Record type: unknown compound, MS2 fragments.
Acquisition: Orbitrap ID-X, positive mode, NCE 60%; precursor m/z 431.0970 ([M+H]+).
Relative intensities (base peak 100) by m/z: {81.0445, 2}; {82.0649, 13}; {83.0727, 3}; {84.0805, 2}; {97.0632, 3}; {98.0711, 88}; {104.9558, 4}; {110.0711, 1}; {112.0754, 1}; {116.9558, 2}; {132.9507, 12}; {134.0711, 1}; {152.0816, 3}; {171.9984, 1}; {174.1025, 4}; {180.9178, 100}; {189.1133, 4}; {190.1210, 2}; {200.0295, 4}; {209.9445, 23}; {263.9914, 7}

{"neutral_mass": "430.0900", "formula": "C17H23ClN4O3S2", "rdbe": "8", "groups": "amide, sulfonamide, piperidine, thiophene, pyrazole, aryl chloride", "smiles": "Cc1cc(NC(=O)C2CCN(S(=O)(=O)c3ccc(Cl)s3)CC2)n(C(C)C)n1"}
